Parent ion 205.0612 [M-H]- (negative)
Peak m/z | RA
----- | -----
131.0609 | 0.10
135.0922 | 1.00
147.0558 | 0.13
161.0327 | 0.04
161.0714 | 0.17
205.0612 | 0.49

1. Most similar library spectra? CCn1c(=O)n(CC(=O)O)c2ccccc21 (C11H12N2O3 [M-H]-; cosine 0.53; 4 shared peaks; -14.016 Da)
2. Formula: C10H10N2O3
3. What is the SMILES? Cn1c(=O)n(CC(=O)O)c2ccccc21
4. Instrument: Orbitrap ID-X
5. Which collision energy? NCE 20%
